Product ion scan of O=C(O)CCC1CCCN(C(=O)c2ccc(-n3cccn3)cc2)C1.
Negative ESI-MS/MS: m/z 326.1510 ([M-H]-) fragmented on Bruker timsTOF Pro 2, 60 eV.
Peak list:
- low abundance [up to 5%]: 133.066
- less abundant [5 to 30%]: 116.050 169.041 183.055 253.138
- abundant [over 30%]: 143.061 142.054
CCS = 188.8
